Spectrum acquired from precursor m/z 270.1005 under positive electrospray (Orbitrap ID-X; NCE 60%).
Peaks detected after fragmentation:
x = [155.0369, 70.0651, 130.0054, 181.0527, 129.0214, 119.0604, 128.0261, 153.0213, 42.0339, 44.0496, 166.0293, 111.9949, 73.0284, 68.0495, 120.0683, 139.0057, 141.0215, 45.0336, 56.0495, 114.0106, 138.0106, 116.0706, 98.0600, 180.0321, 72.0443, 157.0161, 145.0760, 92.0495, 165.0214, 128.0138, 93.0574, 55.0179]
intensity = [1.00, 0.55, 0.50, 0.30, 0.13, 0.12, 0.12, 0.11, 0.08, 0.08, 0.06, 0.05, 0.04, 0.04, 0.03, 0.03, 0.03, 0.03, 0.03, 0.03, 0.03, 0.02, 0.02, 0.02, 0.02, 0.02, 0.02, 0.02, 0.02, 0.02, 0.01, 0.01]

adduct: [M+H]+
neutral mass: 269.0931
formula: C12H16ClN3O2
smiles: CC(C(=O)O)N1CCN(c2ccc(Cl)cn2)CC1
